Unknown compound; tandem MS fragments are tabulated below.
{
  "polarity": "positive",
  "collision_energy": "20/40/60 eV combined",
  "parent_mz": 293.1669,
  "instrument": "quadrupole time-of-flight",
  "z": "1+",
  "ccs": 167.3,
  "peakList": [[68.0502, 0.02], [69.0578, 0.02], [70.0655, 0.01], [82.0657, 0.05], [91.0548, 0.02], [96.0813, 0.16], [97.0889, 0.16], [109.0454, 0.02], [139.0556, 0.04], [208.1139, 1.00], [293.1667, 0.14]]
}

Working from [M+H]+: M = 293.1669 - 1.0073 = 292.1596 Da.
15 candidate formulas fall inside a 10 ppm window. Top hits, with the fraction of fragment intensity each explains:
C9H21FN8S +0.8 ppm, 100%
C16H21FN2O2 +3.1 ppm, 100%
C9H18F2N8O +8.4 ppm, 100%
NOTE: C16H21FN2O2 and C9H21FN8S tie on coverage -> reporting C16H21FN2O2 (+3.1 ppm, RDBE 7)
Interpretation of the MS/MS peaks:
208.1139 C12H15FNO+, loss of C4H7NO
139.0556 C8H8FO+, loss of C8H14N2O
97.0889 C6H11N+, loss of C10H11FNO2
96.0813 C6H10N+, loss of C10H12FNO2
82.0657 C5H8N+, loss of C11H14FNO2
Bond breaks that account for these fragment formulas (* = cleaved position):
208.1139 *C1CCCN1CCOc1ccccc1F
139.0556 *CCOc1ccccc1F
97.0889 *CCN1CCCC1*
96.0813 *CCN1CCCC1*
Pretty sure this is N-cyclopropyl-1-[2-(2-fluorophenoxy)ethyl]pyrrolidine-2-carboxamide, C16H21FN2O2, SMILES O=C(NC1CC1)C1CCCN1CCOc1ccccc1F.
